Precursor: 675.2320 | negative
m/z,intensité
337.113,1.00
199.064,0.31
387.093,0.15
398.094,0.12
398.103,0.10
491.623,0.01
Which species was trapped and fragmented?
[2M-H]-
Formula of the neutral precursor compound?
C18H18N4OS
The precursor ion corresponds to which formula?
C36H35N8O2S2-
For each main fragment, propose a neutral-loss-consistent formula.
337.113 C18H17N4OS-; 199.064 C10H7N4O-
What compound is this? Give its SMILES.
c1(-c2n[nH]c(C)n2)cccc(NC(=O)Cc2ccc(SC)cc2)c1
Which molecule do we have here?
N-[3-(5-methyl-1H-1,2,4-triazol-3-yl)phenyl]-2-[4-(methylsulfanyl)phenyl]acetamide
MS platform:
Bruker timsTOF Pro 2
Which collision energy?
40 eV
CCS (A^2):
251.3
